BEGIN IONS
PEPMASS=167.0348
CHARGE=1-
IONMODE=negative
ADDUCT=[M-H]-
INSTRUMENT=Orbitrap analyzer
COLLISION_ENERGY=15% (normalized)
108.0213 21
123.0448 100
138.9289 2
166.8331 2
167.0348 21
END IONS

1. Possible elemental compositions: C6H10F2OS (+0.2 ppm), C8H8O4 (-1.1 ppm)
2. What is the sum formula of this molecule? C8H8O4
3. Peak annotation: 123.0448 C7H7O2-, 108.0213 C6H4O2-
4. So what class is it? Benzenoids > Benzene and substituted derivatives > Benzoic acids and derivatives
5. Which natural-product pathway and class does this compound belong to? Shikimates and Phenylpropanoids > Phenolic acids (C6-C1)
6. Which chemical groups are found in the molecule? carboxylic acid; phenol; methoxy; benzene ring
7. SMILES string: COc1cccc(O)c1C(=O)O
8. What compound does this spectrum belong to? 2-Hydroxy-6-methoxybenzoic acid
